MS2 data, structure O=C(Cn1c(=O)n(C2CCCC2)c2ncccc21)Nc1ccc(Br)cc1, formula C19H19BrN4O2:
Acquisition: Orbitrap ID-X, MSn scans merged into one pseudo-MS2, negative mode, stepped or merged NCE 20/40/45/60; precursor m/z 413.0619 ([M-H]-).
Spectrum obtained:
413.061   21% (C19H18BrN4O2-); 216.114   14% (C12H14N3O-); 214.098   7% (C12H12N3O-); 202.098   100% (C11H12N3O-); 134.036   73% (C6H4N3O-); 133.028   9% (C6H3N3O-); 131.049   3% (C7H5N3-); 118.041   28% (C6H4N3-); 107.025   7%; 78.919   9% (Br-); 50.003   7%; 41.998   9% (CNO-)
